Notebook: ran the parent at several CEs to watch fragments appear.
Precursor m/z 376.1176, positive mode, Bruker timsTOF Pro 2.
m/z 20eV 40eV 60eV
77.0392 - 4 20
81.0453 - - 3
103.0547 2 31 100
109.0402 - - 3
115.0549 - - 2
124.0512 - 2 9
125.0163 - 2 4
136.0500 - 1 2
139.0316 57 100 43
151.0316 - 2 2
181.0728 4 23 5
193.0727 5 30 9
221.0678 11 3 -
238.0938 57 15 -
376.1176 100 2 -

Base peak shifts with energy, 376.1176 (C17H19ClN5O3+) first, then 103.0547 (C8H7+) at the top of the ramp.
ADDUCT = [M+H]+
FRAGMENTS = 238.0938 C9H12N5O3+; 221.0678 C9H9N4O3+; 193.0727 C8H9N4O2+; 181.0728 C7H9N4O2+; 139.0316 C8H8Cl+; 103.0547 C8H7+; 77.0392 C6H5+
FORMULA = C17H18ClN5O3
SMILES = CC(NC(=O)Cn1cnc2c1c(=O)n(C)c(=O)n2C)c1ccccc1Cl
